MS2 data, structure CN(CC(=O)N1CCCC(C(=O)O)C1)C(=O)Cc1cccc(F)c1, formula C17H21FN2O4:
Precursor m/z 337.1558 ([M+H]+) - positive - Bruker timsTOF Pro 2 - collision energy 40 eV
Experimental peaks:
(84.0832 16)
(89.0389 14) <C7H5+>
(107.0485 7) <C7H7O+>
(109.0459 91) <C7H6F+>
(110.0500 46)
(112.0763 27) <C6H10NO+>
(130.0872 100) <C6H12NO2+>
(180.0790 12)
(192.0475 24) <C10H7FNO2+>
(208.0768 28) <C11H11FNO2+>
(209.0834 28)
(229.0659 16)
CCS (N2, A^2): 242.5
